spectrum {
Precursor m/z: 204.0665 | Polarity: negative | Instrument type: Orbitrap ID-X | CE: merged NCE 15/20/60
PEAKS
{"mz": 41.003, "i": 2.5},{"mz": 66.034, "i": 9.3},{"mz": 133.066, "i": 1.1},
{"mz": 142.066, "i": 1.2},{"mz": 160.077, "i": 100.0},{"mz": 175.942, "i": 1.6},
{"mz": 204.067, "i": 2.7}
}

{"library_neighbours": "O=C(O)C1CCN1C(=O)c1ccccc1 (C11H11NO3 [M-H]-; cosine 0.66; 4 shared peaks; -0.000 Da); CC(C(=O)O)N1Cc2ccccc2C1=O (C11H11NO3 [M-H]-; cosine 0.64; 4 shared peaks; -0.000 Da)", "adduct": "[M-H]-", "candidate_formulas": "C9H13F2NS (+0.5 ppm), C11H11NO3 (-0.6 ppm), C5H12N5O2P (+4.5 ppm); 4 CHNOPSFCl formulas within 5 ppm", "formula": "C11H11NO3", "class": "Benzenoids > Benzene and substituted derivatives", "smiles": "O=C(O)CC1CC(c2ccccc2)=NO1", "name": "Zenuzolac"}
